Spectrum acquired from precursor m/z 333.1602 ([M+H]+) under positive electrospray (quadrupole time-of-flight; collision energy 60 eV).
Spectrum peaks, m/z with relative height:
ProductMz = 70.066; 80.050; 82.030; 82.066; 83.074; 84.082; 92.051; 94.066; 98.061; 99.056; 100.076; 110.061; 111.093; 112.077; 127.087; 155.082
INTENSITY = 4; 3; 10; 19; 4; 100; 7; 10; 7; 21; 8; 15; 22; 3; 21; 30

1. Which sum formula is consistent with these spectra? C13H24N4O4S
2. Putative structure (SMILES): CS(=O)(=O)NC1CCN(C(=O)NC2CCCCNC2=O)CC1
